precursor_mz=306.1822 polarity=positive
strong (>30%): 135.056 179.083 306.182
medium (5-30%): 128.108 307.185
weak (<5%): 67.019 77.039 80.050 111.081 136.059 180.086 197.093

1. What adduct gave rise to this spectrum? [M+H]+
2. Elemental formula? C16H23N3O3
3. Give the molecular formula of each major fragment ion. 179.083 C9H11N2O2+, 135.056 C7H7N2O+, 128.108 C7H14NO+, 77.039 C6H5+
4. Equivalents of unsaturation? 7
5. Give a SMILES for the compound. CC1Cc2c(C(=O)N3CC4(CCCCO4)C3)n[nH]c2C(C)O1
6. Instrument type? Bruker timsTOF Pro 2
7. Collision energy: stepped 20/40/60 eV
8. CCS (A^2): 175.0
